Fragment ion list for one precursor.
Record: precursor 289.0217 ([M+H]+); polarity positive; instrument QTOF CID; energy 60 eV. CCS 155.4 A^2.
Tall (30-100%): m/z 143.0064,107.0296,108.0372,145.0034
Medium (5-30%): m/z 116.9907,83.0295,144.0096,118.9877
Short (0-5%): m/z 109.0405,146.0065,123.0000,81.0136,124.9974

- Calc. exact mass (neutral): 288.0136
- Neutral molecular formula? C11H10ClFN2O2S
- Index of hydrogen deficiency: 7
- In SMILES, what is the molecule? CS(=O)(=O)c1nccn1Cc1ccc(F)cc1Cl
